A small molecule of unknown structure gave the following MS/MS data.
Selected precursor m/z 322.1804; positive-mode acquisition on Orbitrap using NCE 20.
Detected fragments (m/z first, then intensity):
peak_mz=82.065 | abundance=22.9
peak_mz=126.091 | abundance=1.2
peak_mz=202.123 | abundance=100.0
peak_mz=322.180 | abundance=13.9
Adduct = [M+H]+
Neutral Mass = 321.1729
Precursor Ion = C21H24NO2+
Formula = C21H23NO2
Class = Organic oxygen compounds > Organooxygen compounds
Smiles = C(=O)(CC1CCCC(CC(=O)c2ccccc2)N1)c1ccccc1
Name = 2-(6-phenacylpiperidin-2-yl)-1-phenylethanone
